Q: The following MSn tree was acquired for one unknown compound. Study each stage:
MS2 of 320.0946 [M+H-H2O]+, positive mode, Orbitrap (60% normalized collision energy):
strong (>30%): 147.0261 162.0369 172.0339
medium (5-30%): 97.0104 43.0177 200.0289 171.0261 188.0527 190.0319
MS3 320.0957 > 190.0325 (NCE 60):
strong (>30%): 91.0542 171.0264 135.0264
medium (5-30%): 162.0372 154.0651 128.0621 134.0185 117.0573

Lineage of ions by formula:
C16H18NO4S+ -(C6H10O3)-> C10H8NOS+
- Elemental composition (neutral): C16H19NO5S
- 2D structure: CC(=O)OC(C)(C)C(=O)NCC(O)(c1ccco1)c1cccs1
